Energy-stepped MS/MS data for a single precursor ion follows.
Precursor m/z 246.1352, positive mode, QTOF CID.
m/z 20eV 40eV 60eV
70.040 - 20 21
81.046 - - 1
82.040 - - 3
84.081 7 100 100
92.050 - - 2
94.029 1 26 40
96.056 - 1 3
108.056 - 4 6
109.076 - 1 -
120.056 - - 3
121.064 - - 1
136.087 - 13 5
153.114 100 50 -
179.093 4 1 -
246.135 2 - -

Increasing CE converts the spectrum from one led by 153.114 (C7H13N4+) to one led by 84.081 (C5H10N+).
ADDUCT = [M+H]+
FRAGMENTS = 153.114 C7H13N4+, 136.087 C7H10N3+, 94.029 C5H4NO+, 84.081 C5H10N+, 70.040 C2H4N3+
FORMULA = C12H15N5O
SMILES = O=C(c1ccc[nH]1)N1CCCCC1c1nc[nH]n1
